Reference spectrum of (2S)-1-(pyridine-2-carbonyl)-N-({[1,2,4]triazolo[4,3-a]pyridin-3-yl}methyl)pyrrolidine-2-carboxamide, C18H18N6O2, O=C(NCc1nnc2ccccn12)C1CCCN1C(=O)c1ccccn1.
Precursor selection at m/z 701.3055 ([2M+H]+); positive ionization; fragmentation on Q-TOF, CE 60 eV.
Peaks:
strong (>30%): 175.087
medium (5-30%): 333.146 203.083 132.056
weak (<5%): 229.109 149.086 106.029
